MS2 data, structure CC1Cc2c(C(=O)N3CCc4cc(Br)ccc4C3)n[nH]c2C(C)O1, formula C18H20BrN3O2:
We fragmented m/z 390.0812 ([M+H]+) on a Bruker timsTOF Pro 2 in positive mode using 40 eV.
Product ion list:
Medium [5-30%]: [212.0076]
Large [above 30% of base peak]: [135.0559, 179.0821]
